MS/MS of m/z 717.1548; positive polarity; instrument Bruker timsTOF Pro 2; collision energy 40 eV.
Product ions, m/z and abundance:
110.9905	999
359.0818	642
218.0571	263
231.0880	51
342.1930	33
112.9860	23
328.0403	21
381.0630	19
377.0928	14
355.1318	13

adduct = [2M+H]+
formula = C16H14N4O4S
fragments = 231.0880 C11H11N4O2+, 218.0571 C10H8N3O3+
groups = amide, benzene ring, thiophene
smiles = CNC(=O)c1cccc(NC(=O)Cn2nc(-c3cccs3)oc2=O)c1
